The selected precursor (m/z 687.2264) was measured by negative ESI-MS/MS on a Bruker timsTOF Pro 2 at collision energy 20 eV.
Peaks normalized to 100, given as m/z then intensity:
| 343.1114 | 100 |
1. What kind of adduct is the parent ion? [2M-H]-
2. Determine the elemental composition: C18H17FN2O4
